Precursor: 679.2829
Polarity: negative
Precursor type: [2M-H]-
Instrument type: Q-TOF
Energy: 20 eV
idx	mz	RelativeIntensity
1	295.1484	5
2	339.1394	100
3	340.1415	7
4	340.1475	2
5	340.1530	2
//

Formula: C16H24N2O4S
Fragments: 295.1484 C15H23N2O2S-
Smiles: Cc1sc(CNC(=O)C(O)C2CCCCCCC2)nc1C(=O)O
